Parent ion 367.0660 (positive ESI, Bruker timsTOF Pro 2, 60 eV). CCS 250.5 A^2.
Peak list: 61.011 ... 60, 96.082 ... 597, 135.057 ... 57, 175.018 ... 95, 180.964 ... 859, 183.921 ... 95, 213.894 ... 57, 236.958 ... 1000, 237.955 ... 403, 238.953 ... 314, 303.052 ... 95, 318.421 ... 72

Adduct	[M+H]+
Formula	C16H19BrN2O3
Groups	amide; alcohol; primary amine; benzene ring; piperidine; furan; aryl bromide
Smiles	Cc1cc(Br)c2oc(C(=O)N3CCC(O)(CN)CC3)cc2c1
